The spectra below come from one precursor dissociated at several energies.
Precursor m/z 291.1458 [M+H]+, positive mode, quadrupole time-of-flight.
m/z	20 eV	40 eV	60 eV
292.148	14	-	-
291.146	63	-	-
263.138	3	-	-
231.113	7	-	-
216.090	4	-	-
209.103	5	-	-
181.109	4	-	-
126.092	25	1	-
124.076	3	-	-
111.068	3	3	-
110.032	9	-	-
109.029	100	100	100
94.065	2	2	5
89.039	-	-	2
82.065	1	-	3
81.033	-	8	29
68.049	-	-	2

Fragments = 126.092 C7H12NO+, 109.029 C6H5O2+, 81.033 C5H5O+
Formula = C14H18N4O3
Smiles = COC1CN(C(=O)c2coc(C)c2)CC1c1cn(C)nn1
